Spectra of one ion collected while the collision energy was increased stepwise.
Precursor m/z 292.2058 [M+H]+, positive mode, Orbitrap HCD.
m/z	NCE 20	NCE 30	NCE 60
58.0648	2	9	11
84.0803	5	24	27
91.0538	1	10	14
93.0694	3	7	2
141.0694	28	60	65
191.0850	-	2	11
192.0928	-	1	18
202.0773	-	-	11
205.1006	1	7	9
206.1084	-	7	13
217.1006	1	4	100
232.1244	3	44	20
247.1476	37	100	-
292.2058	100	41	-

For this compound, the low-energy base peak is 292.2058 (C21H26N+) and the high-energy base peak is 217.1006 (C17H13+).
- What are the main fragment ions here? 247.1476 C19H19+, 232.1244 C18H16+, 217.1006 C17H13+, 206.1084 C16H14+, 202.0773 C16H10+, 192.0928 C15H12+, 191.0850 C15H11+, 141.0694 C11H9+
- Formula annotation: C21H25N
- Compound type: Benzenoids / Anthracenes
- Any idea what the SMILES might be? CN(C)CCC=C1c2ccccc2C(C)(C)c2ccccc21
- What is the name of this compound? Melitracen
